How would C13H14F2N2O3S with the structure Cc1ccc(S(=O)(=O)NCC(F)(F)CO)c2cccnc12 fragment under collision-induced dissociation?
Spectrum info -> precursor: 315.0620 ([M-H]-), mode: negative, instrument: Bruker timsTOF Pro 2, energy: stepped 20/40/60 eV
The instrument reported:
peaks = [(315.0628, 100, "C13H13F2N2O3S-"), (295.0565, 33, "C13H12FN2O3S-"), (221.0398, 15), (206.0284, 45, "C10H8NO2S-"), (190.0340, 4), (158.0614, 7), (157.0772, 11), (142.0663, 56, "C10H8N-")]
